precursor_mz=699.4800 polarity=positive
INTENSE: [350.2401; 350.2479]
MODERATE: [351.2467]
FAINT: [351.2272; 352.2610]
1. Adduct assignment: [2M+H]+
2. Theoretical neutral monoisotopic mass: 349.2365
3. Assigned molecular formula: C19H31N3O3
4. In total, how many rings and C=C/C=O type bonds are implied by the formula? 6
5. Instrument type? Bruker timsTOF Pro 2
6. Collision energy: 20 eV
7. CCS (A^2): 287.6
